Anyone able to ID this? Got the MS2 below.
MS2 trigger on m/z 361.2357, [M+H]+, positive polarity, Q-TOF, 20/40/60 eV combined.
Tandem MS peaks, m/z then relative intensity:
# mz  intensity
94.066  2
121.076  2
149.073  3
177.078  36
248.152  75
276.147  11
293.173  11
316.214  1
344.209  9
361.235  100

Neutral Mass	360.2274
Formula	C18H28N6O2
Rdbe	8
Groups	amide, aniline nitrogen, pyrrolidine
Smiles	CC1(C(N)=O)CCN(c2nnc(C(=O)N3CCCC3)n2CCC2CC2)C1
